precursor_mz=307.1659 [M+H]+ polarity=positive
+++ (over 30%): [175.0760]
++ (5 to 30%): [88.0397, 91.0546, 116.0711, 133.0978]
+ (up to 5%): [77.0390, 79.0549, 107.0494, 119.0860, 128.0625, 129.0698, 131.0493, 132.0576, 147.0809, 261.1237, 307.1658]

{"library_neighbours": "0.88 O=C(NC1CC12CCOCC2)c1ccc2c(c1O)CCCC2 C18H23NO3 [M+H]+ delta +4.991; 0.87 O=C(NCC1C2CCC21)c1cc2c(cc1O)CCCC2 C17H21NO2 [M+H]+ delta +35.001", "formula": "C16H22N2O4", "fragments": "175.0760 C11H11O2+, 133.0978 C5H13N2O2+, 132.0576 C9H8O+, 119.0860 C9H11+, 116.0711 C5H10NO2+, 107.0494 C7H7O+, 91.0546 C7H7+, 88.0397 C3H6NO2+", "diagnostic_ions": "107.0494 = hydroxybenzyl, 91.0546 = benzyl/tropylium", "smiles": "CCOC(=O)NCCNC(=O)c1cc2c(cc1O)CCCC2", "instrument": "Bruker timsTOF Pro 2", "collision_energy": "stepped 20/40/60 eV", "ccs": "174.1"}
